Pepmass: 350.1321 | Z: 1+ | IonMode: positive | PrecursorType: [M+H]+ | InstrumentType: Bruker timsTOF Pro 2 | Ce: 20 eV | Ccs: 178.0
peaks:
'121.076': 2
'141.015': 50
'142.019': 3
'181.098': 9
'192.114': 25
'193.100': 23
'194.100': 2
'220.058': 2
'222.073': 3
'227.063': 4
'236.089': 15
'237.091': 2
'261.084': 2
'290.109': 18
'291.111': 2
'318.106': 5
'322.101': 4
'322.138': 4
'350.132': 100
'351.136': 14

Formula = C17H17F2N3O3
Smiles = COCc1nnc(C23CCC2CCN3C(=O)c2ccc(F)cc2F)o1
